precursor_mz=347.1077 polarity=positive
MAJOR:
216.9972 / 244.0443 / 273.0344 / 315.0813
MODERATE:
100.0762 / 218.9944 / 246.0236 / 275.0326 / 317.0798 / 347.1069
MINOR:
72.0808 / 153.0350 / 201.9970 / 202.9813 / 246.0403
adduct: [M+H]+
candidate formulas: C14H19FN2O5S (+1.6 ppm), C10H24ClN4O3PS (+2.6 ppm), C11H18ClF3N4O3 (-4.4 ppm), C12H27O5PS2 (-9.6 ppm); 93 CHNOPSFCl formulas within 10 ppm
formula: C14H19FN2O5S
neutral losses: CH4O (methanol) to 315.0813
smiles: COC(=O)c1ccc(F)cc1S(=O)(=O)N(C)CC(=O)NC(C)C
instrument: Bruker timsTOF Pro 2
collision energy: 20 eV
ccs: 173.0
